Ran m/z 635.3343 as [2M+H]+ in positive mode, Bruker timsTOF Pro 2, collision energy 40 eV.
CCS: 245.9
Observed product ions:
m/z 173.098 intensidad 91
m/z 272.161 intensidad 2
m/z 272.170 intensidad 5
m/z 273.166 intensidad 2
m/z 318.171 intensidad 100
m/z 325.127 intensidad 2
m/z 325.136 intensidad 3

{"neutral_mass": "317.1627", "formula": "C18H23NO4", "precursor_ion": "C36H47N2O8+", "fragments": "318.171 C18H24NO4+, 173.098 C12H13O+", "smiles": "C1CCCc2cccc(C(=O)N3CCOC(C)(C(=O)O)C3)c2C1", "name": "2-methyl-4-{6,7,8,9-tetrahydro-5H-benzo[7]annulene-1-carbonyl}morpholine-2-carboxylic acid"}
